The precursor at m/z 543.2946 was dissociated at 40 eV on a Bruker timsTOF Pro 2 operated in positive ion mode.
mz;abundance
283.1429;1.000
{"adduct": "[2M+Na]+", "formula": "C15H20N2O2", "fragments": "283.1429 C15H20N2NaO2+"}
